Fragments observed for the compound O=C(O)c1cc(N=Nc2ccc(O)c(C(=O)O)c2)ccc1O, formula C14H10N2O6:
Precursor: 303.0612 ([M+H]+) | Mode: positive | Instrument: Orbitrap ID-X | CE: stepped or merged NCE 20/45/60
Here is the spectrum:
mass | intensity
303.0614 | 100.0
119.0125 | 72.4
91.0176 | 53.0
285.0507 | 25.5
137.0232 | 11.4
211.0503 | 8.6
165.0293 | 8.4
183.0555 | 7.8
274.0477 | 7.1
155.0607 | 6.6
155.0487 | 6.4
81.0332 | 5.0
137.0116 | 4.8
267.0399 | 4.3
165.0063 | 3.5
